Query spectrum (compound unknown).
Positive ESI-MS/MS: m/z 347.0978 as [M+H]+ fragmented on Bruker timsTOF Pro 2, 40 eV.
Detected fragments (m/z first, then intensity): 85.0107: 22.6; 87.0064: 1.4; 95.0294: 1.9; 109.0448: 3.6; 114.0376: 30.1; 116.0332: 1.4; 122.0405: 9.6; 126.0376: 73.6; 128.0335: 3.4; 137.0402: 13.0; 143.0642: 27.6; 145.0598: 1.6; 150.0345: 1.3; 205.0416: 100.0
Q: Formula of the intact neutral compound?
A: C16H15FN4O2S
Q: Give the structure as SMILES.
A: Cc1nc(CCNC(=O)c2nn(-c3ccc(F)cc3)cc2O)cs1
